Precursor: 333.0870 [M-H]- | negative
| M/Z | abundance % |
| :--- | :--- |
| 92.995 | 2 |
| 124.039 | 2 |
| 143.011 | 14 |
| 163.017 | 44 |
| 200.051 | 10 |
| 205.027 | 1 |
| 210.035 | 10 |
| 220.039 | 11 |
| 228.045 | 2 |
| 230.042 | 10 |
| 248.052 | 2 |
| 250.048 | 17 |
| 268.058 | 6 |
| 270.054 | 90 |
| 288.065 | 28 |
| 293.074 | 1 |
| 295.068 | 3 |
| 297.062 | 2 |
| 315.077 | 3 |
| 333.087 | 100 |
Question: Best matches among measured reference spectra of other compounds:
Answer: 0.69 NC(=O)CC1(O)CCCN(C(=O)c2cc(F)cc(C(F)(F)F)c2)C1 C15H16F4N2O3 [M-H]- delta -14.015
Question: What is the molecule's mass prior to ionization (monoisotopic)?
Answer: 334.0941
Question: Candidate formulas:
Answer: C14H14F4N2O3 (+0.7 ppm), C12H25ClFO3PS (+2.4 ppm), C19H14N2O4 (-3.2 ppm), C10H21Cl2FN4O3 (-9.6 ppm); 89 CHNOPSFCl formulas within 10 ppm
Question: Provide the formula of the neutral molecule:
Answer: C14H14F4N2O3
Question: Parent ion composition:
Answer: C14H13F4N2O3-
Question: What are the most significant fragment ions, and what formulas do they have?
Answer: 288.065 C13H10F4NO2-; 270.054 C13H8F4NO-; 163.017 C7H3F4-
Question: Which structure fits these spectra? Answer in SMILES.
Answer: NC(=O)C1(O)CCCN(C(=O)c2cc(F)cc(C(F)(F)F)c2)C1
Question: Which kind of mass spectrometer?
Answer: Bruker timsTOF Pro 2
Question: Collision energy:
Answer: stepped 20/40/60 eV
Question: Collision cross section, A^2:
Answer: 168.6
